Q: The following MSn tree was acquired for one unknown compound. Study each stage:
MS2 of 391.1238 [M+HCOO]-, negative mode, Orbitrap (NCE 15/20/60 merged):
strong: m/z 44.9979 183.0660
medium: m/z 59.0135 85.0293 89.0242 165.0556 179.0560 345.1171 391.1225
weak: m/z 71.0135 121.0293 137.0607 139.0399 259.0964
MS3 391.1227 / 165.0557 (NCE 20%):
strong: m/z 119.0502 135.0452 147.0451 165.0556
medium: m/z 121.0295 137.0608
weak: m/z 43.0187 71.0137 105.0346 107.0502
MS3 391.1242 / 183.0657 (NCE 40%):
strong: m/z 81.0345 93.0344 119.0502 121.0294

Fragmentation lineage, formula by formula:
C16H23O11-, minus C7H14O8 gives C9H9O3-
C16H23O11-, minus C7H12O7 gives C9H11O4-
{"formula": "C15H22O9", "class": "Terpene glycosides", "np_class": "Terpenoids / Monoterpenoids", "smiles": "OCC1=CC(O)C2C=COC(OC3OC(CO)C(O)C(O)C3O)C12", "name": "Aucubin"}
